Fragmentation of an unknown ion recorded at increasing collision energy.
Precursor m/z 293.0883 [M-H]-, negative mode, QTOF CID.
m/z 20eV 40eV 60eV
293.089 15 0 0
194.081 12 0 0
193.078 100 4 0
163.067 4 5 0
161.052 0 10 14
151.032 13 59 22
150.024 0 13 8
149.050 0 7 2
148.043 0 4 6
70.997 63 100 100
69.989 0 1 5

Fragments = 193.078 C10H10FN2O-, 161.052 C9H6FN2-, 151.032 C7H4FN2O-, 150.024 C7H3FN2O-
Formula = C13H15FN4OS
Smiles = Cc1nnsc1C(=O)Nc1ccc(F)cc1NC(C)C
Name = N-{4-fluoro-2-[(propan-2-yl)amino]phenyl}-4-methyl-1,2,3-thiadiazole-5-carboxamide
